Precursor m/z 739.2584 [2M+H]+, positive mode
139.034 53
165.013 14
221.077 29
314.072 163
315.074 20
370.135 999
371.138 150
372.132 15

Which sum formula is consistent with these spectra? C18H19N5O2S. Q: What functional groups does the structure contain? amide, benzene ring, thiophene, imidazole, pyrazole. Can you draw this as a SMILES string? Cc1nn(CC(C)C)c2sc(C(=O)Nc3ccc4[nH]c(=O)[nH]c4c3)cc12. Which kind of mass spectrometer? Bruker timsTOF Pro 2. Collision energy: 20/40/60 eV combined. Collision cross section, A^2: 265.6.
